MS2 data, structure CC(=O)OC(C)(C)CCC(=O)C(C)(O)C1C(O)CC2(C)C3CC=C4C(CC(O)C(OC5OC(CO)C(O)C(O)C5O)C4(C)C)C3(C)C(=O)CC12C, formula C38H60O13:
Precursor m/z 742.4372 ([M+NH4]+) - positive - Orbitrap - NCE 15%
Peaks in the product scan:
<pre>
- 113.096 156 "C7H13O+"
- 467.316 86 "C30H43O4+"
- 485.327 469 "C30H45O5+"
- 503.337 999 "C30H47O6+"
- 665.389 347 "C36H57O11+"
</pre>
